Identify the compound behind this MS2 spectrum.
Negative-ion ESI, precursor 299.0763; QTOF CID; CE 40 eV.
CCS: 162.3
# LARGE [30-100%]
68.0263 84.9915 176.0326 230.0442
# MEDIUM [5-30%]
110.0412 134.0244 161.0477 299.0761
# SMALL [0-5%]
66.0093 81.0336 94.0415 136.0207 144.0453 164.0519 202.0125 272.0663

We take [M-H]-, so the intact neutral weighs 299.0763 + 1.0073 = 300.0836 Da.
Taking C12H11F3N4O2 from the 50 candidates at 10 ppm (+0.6 ppm error, RDBE 8).
Candidate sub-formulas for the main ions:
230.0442 C10H7F3NO2-, loss of C2H3N3
202.0125 C8H3F3NO2-, loss of C4H7N3
176.0326 C7H5F3NO-, loss of C5H5N3O
134.0244 C7H4NO2-, loss of C5H6F3N3
84.9915 CF3O-, loss of C11H10N4O
68.0263 C2H2N3-, loss of C10H8F3NO2
Annotated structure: 2-(1H-1,2,4-triazol-1-yl)-N-[4-(trifluoromethoxy)phenyl]propanamide (C12H11F3N4O2), CC(C(=O)Nc1ccc(OC(F)(F)F)cc1)n1cncn1
